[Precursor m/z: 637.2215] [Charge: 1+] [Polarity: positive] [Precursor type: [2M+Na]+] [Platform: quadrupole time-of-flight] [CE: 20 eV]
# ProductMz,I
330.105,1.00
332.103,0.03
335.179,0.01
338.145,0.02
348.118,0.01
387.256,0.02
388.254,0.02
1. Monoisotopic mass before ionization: 307.1166
2. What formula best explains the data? C12H19F2N3O2S
3. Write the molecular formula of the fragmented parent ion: C24H38F4N6NaO4S2+
